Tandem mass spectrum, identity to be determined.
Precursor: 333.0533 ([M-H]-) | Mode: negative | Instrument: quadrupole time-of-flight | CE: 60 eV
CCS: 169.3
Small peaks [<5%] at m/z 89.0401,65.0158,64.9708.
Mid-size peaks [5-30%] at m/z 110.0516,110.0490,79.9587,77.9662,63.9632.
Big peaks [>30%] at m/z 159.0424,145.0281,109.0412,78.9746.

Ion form [M-H]-; neutral M computed as 333.0533 + 1.0073 = 334.0606.
Accurate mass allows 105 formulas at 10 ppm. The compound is C13H13F3N2O3S (+2.0 ppm, 7 rings plus double bonds).
Going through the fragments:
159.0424 C8H6F3-, loss of C5H6N2O3S
145.0281 C7H4F3-, loss of C6H8N2O3S
110.0490 C5H6N2O-, loss of C8H6F3O2S
109.0412 C5H5N2O-, loss of C8H7F3O2S
77.9662 NO2S-, loss of C13H12F3NO
Our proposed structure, Cc1noc(NS(=O)(=O)Cc2cccc(C(F)(F)F)c2)c1C, matches the formula C13H13F3N2O3S.
